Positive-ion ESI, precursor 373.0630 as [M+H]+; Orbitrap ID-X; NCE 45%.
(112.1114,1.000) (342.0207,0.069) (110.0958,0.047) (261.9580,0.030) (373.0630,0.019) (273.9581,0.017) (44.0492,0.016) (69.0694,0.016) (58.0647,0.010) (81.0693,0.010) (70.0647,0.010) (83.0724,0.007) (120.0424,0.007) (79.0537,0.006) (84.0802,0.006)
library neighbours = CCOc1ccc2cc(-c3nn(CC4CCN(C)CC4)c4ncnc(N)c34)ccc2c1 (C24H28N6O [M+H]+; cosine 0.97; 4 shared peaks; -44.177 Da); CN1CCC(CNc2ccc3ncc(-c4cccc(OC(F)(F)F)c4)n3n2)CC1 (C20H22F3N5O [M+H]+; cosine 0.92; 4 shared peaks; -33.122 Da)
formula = C12H17IN6
fragments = 342.0207 C11H13IN5+; 261.9580 C5H5IN5+; 112.1114 C7H14N+; 110.0958 C7H12N+
smiles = CN1CCC(Cn2nc(I)c3c(N)ncnc32)CC1
